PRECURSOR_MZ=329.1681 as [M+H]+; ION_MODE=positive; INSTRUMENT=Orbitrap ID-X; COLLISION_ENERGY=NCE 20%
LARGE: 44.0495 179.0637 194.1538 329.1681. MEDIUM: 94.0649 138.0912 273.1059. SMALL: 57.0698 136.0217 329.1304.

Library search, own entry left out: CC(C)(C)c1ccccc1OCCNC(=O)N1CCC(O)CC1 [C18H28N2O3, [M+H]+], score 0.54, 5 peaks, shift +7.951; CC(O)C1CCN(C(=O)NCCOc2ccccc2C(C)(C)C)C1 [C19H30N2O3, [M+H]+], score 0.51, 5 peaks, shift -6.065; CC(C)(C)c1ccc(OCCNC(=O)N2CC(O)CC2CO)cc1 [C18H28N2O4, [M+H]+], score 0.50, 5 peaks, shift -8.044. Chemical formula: C19H24N2OS. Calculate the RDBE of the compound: 9. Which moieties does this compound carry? aniline nitrogen, benzene ring. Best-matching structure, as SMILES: CC(C)(C)c1ccc(OCCNC(=S)Nc2ccccc2)cc1.
